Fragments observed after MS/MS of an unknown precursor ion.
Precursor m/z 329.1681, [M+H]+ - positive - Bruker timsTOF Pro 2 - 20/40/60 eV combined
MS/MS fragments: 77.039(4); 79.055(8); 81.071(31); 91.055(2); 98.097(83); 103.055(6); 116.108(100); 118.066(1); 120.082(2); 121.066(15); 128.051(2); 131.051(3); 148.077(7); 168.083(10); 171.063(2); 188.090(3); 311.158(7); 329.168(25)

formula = C16H22F2N2O3
groups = alcohol; urea; benzene ring
smiles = O=C(NCCc1ccccc1OC(F)F)NC1CCCCC1O
